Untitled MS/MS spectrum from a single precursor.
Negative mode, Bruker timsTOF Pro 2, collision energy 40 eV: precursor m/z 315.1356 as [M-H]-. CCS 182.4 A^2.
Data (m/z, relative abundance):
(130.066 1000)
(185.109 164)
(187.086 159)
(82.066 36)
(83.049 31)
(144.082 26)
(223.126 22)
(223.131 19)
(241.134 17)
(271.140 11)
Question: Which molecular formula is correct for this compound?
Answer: C17H20N2O4
Question: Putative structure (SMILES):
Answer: Cn1ccc2c(C(=O)N(CC(=O)O)C3CCOCC3)cccc21
